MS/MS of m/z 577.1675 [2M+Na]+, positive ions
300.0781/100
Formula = C13H15N3O2S
Precursor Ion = C26H30N6NaO4S2+
Instrument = Bruker timsTOF Pro 2
Collision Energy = 20/40/60 eV combined
Ccs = 236.2
